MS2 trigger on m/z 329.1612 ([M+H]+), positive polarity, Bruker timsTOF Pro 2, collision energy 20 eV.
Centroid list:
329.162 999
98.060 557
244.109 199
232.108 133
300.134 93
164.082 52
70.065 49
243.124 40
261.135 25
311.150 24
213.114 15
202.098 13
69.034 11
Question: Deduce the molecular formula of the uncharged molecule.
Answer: C17H20N4O3
Question: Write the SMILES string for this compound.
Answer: n1oc(C2CC2)nc1COc1ccc(NC(=O)C2CCNC2)cc1
Question: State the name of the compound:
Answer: N-{4-[(5-cyclopropyl-1,2,4-oxadiazol-3-yl)methoxy]phenyl}pyrrolidine-3-carboxamide
